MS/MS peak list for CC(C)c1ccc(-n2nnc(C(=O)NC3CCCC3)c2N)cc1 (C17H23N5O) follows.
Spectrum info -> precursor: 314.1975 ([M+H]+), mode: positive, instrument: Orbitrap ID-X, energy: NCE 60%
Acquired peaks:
strong (>30%): 106.0650 132.0681 133.0759 146.0963 158.0837 173.1072
medium (5-30%): 69.0699 131.0603
